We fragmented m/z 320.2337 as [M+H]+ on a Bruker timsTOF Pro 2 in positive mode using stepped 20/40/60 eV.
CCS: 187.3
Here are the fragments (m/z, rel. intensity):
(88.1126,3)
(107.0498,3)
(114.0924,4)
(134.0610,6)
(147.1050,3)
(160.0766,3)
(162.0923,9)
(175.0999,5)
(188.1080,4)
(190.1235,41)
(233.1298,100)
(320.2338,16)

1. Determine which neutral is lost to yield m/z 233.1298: C5H13N
2. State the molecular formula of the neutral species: C18H29N3O2
3. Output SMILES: CCCN(CC)C(=O)NC1CCCN(c2cccc(OC)c2)C1
